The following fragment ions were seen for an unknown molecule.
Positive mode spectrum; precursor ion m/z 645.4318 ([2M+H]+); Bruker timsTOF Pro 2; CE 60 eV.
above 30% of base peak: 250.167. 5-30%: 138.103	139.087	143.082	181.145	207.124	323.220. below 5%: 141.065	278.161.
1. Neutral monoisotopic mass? 322.2117
2. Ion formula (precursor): C30H53N12O4+
3. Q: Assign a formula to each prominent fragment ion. 323.220 C15H27N6O2+; 250.167 C12H20N5O+; 181.145 C9H17N4+
4. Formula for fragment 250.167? C12H20N5O+
5. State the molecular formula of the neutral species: C15H26N6O2
6. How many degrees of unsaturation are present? 6
7. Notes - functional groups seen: amide, urea
8. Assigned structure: CC(NC(=O)N1CCn2c(C(C)C)nnc2C1C)C(=O)N(C)C
